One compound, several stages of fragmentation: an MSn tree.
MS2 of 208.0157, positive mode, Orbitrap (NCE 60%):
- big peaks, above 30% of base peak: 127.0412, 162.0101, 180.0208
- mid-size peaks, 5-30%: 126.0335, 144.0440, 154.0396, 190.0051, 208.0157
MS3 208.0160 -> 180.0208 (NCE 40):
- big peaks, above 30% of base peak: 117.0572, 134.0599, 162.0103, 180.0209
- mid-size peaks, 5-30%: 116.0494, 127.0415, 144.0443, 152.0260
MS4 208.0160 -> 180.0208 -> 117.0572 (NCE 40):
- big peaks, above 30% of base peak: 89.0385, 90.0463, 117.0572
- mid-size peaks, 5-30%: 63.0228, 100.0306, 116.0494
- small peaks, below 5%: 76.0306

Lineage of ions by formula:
C10H7ClNO2+ -(CO)-> C9H7ClNO+
Adduct	[M+H]+
Formula	C10H6ClNO2
Smiles	O=C(O)c1cc(Cl)cc2cccnc12
